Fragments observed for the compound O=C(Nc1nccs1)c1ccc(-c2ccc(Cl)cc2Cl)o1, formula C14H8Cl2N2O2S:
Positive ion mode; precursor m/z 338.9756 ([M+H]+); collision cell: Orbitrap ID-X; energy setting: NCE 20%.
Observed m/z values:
**tall (30-100%)** 238.966, 338.975
**medium (5-30%)** 212.987, 320.965
**short (0-5%)** 126.996
